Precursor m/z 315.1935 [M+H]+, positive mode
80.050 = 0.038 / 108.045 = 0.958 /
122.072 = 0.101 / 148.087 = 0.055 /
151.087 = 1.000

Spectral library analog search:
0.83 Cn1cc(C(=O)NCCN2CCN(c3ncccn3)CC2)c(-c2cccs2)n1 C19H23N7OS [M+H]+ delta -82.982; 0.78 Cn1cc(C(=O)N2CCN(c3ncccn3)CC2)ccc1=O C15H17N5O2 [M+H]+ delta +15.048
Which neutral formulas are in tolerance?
C15H26F4O2 (-2.1 ppm), C16H22N6O (+2.3 ppm), C15H27ClN4O (-3.6 ppm), C12H28ClFN4O2 (-7.2 ppm); 24 CHNOPSFCl formulas within 10 ppm
Anyone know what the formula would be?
C16H22N6O
Which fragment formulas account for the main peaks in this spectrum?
151.087 C8H11N2O+; 148.087 C8H10N3+; 122.072 C6H8N3+; 108.045 C6H6NO+; 80.050 C5H6N+
What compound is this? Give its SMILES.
Cn1cccc1C(=O)NCCN1CCN(c2ncccn2)CC1
Instrument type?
Bruker timsTOF Pro 2
Which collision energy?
40 eV
CCS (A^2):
178.0
